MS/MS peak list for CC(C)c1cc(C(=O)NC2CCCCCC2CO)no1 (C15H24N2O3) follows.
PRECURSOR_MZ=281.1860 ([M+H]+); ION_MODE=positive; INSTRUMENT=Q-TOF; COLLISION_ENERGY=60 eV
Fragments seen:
major (above 30% of base peak): 138.0556 [C7H8NO2+] | moderate (5-30%): 79.0549 [C6H7+] 81.0703 [C6H9+] | minor (below 5%): 156.0656 77.0391
CCS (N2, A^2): 170.2
